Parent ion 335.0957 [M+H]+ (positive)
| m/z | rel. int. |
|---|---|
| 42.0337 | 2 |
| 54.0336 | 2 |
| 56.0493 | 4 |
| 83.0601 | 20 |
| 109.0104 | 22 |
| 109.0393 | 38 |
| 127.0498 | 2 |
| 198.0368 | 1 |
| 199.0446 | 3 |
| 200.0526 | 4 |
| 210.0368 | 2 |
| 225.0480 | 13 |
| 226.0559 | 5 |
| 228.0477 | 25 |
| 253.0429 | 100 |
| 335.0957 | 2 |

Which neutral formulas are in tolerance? C18H14N4OS (-1.2 ppm), C19H20Cl2O (-2.1 ppm), C8H20FN4O5PS (+2.4 ppm), C12H16ClF5N2O (+3.9 ppm); 43 CHNOPSFCl formulas within 5 ppm. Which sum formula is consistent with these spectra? C18H14N4OS. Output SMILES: Cn1nccc1C(=O)Nc1ccc(-c2nc3ccccc3s2)cc1. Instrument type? Orbitrap ID-X. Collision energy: NCE 60.
